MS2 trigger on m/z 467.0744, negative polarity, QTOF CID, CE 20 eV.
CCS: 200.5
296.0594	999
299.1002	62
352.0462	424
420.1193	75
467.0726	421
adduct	[M+HCOO]-
candidate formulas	C13H20FN6O3PS2 (+0.5 ppm), C19H14ClF3N4O2 (+1.1 ppm), C23H19O4PS (+4.8 ppm); 287 CHNOPSFCl formulas within 10 ppm
formula	C19H14ClF3N4O2
fragments	296.0594 C16H11ClN3O-
smiles	O=C1CN(C(=O)c2ccc3ncn(-c4ccc(Cl)cc4)c3c2)CN1CC(F)(F)F
